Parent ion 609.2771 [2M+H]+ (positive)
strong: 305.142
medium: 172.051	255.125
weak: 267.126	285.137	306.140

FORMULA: C15H17FN4O2
PRECURSOR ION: C30H35F2N8O4+
RDBE: 9
SMILES: c1ccc(C(=O)N2CCCC(F)(CO)C2)cc1-n1cncn1
INSTRUMENT: Bruker timsTOF Pro 2
COLLISION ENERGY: 40 eV
CCS: 244.6
